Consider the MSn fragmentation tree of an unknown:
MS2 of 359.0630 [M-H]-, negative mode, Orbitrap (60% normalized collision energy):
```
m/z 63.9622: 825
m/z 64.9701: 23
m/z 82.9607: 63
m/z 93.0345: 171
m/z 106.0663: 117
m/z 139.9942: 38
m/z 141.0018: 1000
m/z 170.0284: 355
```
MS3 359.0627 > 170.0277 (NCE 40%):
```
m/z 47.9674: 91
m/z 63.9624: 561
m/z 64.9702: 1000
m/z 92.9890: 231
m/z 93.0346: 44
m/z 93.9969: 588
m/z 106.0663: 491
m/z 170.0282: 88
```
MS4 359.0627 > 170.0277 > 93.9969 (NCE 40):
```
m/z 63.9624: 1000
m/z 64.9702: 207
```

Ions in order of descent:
C13H13F2N4O4S- -(C6H5F2N3O2)-> C7H8NO2S- -(C6H4)-> CH4NO2S-
formula: C13H14F2N4O4S
smiles: CN(Cc1ncnn1CC(F)F)S(=O)(=O)c1ccc(C(=O)O)cc1
